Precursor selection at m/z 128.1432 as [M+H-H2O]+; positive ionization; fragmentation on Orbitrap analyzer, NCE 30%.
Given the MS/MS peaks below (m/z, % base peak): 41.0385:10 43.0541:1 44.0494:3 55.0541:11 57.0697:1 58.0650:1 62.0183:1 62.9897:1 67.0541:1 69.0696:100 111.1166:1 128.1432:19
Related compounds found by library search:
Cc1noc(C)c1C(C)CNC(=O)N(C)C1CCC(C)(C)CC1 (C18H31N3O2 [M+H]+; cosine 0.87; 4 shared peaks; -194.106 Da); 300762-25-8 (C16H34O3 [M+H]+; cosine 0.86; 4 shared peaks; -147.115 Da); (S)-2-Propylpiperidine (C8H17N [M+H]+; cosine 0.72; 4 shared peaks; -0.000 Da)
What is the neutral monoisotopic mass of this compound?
145.1467
MolecularFormula:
C8H19NO
Composition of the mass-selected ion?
C8H18N+
Fragment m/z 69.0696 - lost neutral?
C3H9N
Which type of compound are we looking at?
Alcohols and polyols
Library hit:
heptaminol
Annotated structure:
CC(N)CCCC(C)(C)O
